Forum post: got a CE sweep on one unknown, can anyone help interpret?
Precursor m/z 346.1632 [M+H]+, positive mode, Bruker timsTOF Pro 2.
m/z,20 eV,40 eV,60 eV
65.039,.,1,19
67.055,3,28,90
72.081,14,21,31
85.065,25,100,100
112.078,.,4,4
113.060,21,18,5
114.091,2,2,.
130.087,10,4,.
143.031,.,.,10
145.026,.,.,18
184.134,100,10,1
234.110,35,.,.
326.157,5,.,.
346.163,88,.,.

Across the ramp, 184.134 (C10H18NO2+) is the base peak at the low end and 85.065 (C5H9O+) at the high end.
Deduce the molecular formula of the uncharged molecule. C17H22F3NO3. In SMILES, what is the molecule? CCC(CNC(=O)C1CCOCC1)Oc1cccc(C(F)(F)F)c1.
